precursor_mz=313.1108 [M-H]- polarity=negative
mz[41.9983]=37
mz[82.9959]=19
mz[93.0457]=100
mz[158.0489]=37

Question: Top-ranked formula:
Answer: C16H15FN4O2
Question: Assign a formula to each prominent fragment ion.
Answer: 158.0489 C9H6N2O-; 93.0457 C5H5N2-; 41.9983 CNO-
Question: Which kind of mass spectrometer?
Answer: Orbitrap ID-X
Question: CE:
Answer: NCE 60
